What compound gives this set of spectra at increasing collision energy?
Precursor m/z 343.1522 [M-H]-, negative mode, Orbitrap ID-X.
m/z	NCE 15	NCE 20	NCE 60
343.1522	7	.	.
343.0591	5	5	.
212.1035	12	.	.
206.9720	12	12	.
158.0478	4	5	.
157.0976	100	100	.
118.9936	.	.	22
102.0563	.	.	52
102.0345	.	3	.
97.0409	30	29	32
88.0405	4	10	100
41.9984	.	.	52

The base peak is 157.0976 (C7H13N2O2-) when the collision energy is low and 88.0405 (C3H6NO2-) when it is high.
FRAGMENTS: 157.0976 C7H13N2O2-; 102.0563 C4H8NO2-; 88.0405 C3H6NO2-; 41.9984 CNO-
FORMULA: C16H20N6O3
SMILES: COCC(=O)N1CCN(C(=O)Cn2nnnc2-c2ccccc2)CC1
